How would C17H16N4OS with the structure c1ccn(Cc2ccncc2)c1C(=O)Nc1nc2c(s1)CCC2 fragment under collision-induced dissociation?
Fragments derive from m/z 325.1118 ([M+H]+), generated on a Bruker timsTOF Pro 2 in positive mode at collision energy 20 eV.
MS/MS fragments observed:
m/z 141.049, i 4
m/z 159.093, i 7
m/z 167.028, i 13
m/z 185.072, i 100
m/z 307.102, i 2
m/z 325.112, i 75
Ion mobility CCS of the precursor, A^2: 180.5
